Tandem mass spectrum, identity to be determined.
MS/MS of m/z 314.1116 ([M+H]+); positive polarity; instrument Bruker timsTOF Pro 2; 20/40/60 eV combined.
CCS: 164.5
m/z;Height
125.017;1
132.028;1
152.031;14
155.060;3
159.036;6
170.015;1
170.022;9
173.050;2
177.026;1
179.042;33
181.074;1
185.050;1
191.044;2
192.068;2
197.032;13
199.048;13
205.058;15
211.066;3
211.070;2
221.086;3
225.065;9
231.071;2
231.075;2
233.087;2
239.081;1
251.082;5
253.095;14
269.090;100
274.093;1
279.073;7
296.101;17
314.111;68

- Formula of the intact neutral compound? C14H14F3N3O2
- Groups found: amide; alcohol; aniline nitrogen; nitrile; benzene ring; piperidine; trifluoromethyl
- Putative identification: 1-[5-cyano-2-(trifluoromethyl)phenyl]-3-hydroxypiperidine-3-carboxamide
- Candidate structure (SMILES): N#Cc1ccc(C(F)(F)F)c(N2CCCC(O)(C(N)=O)C2)c1
